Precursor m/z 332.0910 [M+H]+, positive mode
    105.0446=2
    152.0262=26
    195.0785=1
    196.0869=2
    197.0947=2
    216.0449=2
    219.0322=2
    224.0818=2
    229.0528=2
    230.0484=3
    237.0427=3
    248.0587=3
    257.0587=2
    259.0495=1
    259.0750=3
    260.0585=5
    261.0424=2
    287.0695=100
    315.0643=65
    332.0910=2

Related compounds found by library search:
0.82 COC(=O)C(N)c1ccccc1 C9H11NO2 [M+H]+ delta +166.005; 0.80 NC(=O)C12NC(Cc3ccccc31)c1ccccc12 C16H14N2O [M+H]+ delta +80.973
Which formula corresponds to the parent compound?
C15H14ClN5O2
Assign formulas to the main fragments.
315.0643 C15H12ClN4O2+, 287.0695 C14H12ClN4O+, 259.0750 C13H12ClN4+
What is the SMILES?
Cc1nn(CC(N)=O)c(=O)c2nn(-c3ccccc3Cl)c(C)c12
Which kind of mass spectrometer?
Orbitrap ID-X
CE:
merged NCE 15/20/60
